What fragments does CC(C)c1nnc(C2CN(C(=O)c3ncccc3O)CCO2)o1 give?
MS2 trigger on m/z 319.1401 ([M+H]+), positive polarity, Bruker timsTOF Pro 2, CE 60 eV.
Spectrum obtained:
Short (0-5%): 96.0440,114.0554,127.0866,163.0504,169.0981
Medium (5-30%): 66.0342,72.0445,113.0712,121.0401,122.0241
Tall (30-100%): 86.0602,94.0289
Collision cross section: 172.0
